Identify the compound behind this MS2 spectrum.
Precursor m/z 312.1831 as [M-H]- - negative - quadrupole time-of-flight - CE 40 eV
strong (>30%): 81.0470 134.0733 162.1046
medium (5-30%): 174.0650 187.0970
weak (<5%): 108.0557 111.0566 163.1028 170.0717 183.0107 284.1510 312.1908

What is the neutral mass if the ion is [M-H]-? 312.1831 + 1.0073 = 313.1904 Da.
We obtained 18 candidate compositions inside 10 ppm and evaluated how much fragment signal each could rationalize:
C17H23N5O +0.4 ppm, 95%
C14H24FN5O2 -3.3 ppm, 92%
C10H28N5O4P +7.9 ppm, 94%
C9H24FN7O4 +9.6 ppm, 95%
Result: C17H23N5O (+0.4 ppm, RDBE 9). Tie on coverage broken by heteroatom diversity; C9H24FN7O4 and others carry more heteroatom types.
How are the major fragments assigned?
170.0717 C10H8N3-, loss of C7H14N2O
162.1046 C9H12N3-, loss of C8H10N2O
134.0733 C7H8N3-, loss of C10H14N2O
111.0566 C5H7N2O-, loss of C12H15N3
81.0470 C4H5N2-, loss of C13H17N3O
Compound: 2-cyclobutyl-6-methyl-N-[(2S,3S)-2-(1-methyl-1H-pyrazol-5-yl)oxolan-3-yl]pyrimidin-4-amine. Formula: C17H23N5O. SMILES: Cc1cc(NC2CCOC2c2ccnn2C)nc(C2CCC2)n1.
